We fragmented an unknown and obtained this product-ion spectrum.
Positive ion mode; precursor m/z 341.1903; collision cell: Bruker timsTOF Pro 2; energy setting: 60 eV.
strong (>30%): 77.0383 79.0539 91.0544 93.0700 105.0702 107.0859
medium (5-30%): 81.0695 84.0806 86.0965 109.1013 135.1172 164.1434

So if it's [M+H]+, the molecule itself is 341.1903 - 1.0073 = 340.1830 Da.
40 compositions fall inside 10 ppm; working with C17H28N2O3S (+2.8 ppm; RDBE 5).
Breaking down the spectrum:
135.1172 C10H15+, loss of C7H14N2O3S
107.0859 C8H11+, loss of C9H18N2O3S
105.0702 C8H9+, loss of C9H20N2O3S
93.0700 C7H9+, loss of C10H20N2O3S
91.0544 C7H7+, loss of C10H22N2O3S
79.0539 C6H7+, loss of C11H22N2O3S
77.0383 C6H5+, loss of C11H24N2O3S
Fragment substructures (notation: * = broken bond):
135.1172 *CC12CCC(CC1*)C2(C)C
All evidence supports C17H28N2O3S with the connectivity CC1(C)C2CCC13CS(=O)(=O)N(CC(=O)N1CCCCC1)C3C2.
